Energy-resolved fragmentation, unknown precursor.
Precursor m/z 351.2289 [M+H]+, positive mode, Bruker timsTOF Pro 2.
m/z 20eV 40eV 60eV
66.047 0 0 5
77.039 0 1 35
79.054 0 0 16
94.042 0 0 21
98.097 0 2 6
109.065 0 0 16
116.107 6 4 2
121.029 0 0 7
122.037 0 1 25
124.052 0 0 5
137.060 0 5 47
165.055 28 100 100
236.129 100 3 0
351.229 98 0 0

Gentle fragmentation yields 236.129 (C13H18NO3+) as the main ion, while stronger fragmentation makes 165.055 (C9H9O3+) the main ion.
- Neutral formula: C19H30N2O4
- Connectivity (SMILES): COc1ccc(C(=O)NCC(C)(C)N2CC(C)OC(C)C2)cc1OC
